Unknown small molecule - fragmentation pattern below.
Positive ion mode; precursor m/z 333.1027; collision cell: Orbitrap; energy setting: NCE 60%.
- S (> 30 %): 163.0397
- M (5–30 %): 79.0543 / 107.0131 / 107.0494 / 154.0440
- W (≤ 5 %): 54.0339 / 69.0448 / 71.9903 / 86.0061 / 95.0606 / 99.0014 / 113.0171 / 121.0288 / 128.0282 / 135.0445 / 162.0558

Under [M+H]+, neutral M equals 333.1027 - 1.0073 = 332.0954 Da.
Even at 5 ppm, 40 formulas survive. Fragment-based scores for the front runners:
C12H17FN4O4S -0.1 ppm, 100%
C13H21N2O4PS -1.6 ppm, 93%
C14H21ClN2O3S -2.2 ppm, 93%
C15H16N4O3S +3.3 ppm, 100%
Coverage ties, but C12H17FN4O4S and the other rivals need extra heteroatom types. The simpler C15H16N4O3S is right (+3.3 ppm; RDBE 10).
Which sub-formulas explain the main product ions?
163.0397 C9H7O3+, loss of C6H10N4S
154.0440 C6H8N3S+, loss of C9H9NO3
107.0494 C7H7O+, loss of C8H10N4O2S
107.0131 C6H3O2+, loss of C9H14N4OS
79.0543 C6H7+, loss of C9H10N4O3S
The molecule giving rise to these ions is Cc1nnc(N2CC(NC(=O)c3cccc4c3OCCO4)C2)s1 (C15H16N4O3S).
